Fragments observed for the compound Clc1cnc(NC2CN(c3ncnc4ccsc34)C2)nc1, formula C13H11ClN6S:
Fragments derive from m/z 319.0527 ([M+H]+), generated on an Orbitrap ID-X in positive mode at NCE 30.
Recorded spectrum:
- strong (>30%): 168.032 [C7H7ClN3+]	190.043 [C9H8N3S+]	319.052 [C13H12ClN6S+]
- medium (5-30%): 152.027 [C6H6N3S+]	154.016 [C6H5ClN3+]	164.028 [C7H6N3S+]	166.043 [C7H8N3S+]	302.026 [C13H9ClN5S+]
- weak (<5%): 56.049 [C3H6N+]	84.055	130.016 [C4H5ClN3+]	142.017 [C5H5ClN3+]	165.035 [C7H7N3S+]	178.043 [C8H8N3S+]	180.984	292.042
